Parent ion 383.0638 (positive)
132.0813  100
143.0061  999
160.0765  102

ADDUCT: [M+H]+
NEUTRAL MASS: 382.0554
CANDIDATE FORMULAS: C17H16ClFN2O3S (+2.9 ppm), C11H18ClF3N2O5S (-3.1 ppm), C16H14O11 (+7.6 ppm), C15H16ClN4O4P (-8.5 ppm); 202 CHNOPSFCl formulas within 10 ppm
FORMULA: C17H16ClFN2O3S
FRAGMENTS: 143.0061 C7H5ClF+, 132.0813 C9H10N+
SMILES: O=C1Cc2ccccc2N1CCNS(=O)(=O)Cc1cc(Cl)ccc1F
INSTRUMENT: Bruker timsTOF Pro 2
COLLISION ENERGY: 40 eV
CCS: 182.6
